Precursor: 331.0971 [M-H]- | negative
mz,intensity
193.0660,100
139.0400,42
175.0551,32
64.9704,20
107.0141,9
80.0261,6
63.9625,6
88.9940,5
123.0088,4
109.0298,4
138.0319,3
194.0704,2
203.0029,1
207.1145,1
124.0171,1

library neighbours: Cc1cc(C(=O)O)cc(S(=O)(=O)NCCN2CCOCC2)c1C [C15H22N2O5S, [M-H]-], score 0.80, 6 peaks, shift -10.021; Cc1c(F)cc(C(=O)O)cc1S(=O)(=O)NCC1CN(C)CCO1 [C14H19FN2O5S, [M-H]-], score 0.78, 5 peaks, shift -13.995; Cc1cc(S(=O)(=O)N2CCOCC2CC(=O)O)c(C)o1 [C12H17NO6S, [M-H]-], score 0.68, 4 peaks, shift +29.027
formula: C13H20N2O6S
precursor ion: C13H19N2O6S-
fragments: 193.0660 C6H13N2O3S-; 175.0551 C6H11N2O2S-; 139.0400 C7H7O3-; 107.0141 C6H3O2-; 64.9704 HO2S-
smiles: COC(=O)c1cc(S(=O)(=O)NCCN2CCOCC2)c(C)o1
instrument: Bruker timsTOF Pro 2
collision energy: 40 eV
ccs: 180.8
